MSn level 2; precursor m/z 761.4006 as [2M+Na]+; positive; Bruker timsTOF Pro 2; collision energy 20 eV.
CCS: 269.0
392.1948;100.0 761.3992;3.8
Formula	C21H27N3O3
Precursor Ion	C42H54N6NaO6+
